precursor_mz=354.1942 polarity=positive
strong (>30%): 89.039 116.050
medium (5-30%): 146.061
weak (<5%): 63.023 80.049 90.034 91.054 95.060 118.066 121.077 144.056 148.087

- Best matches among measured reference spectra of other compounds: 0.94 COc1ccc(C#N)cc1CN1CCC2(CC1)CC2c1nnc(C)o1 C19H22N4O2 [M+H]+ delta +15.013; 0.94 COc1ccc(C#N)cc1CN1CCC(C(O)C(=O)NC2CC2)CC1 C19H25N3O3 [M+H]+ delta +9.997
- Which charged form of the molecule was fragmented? [M+H]+
- Chemical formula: C19H23N5O2
- Proposed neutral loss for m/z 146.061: C10H16N4O
- What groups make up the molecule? amide; methoxy; tertiary amine; nitrile; benzene ring; pyrrolidine; pyrazole
- Can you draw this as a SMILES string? n1cc(C2CN(Cc3cc(C#N)ccc3OC)CC2C(=O)NC)cn1C
- Which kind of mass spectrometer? Bruker timsTOF Pro 2
- Which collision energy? 60 eV
- Collision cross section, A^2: 191.0
